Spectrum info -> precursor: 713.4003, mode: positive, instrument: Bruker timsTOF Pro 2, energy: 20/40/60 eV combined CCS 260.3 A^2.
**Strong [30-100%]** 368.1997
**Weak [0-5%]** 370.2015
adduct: [2M+Na]+
formula: C19H27N3O3
rdbe: 8
